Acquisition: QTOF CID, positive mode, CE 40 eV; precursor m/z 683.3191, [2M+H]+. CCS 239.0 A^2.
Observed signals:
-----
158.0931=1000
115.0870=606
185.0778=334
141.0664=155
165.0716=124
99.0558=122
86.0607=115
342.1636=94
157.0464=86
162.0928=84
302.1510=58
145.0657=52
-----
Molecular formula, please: C16H21F2N3O3. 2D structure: CCC(NC(=O)N1CCNC(=O)CC1)c1ccccc1OC(F)F.
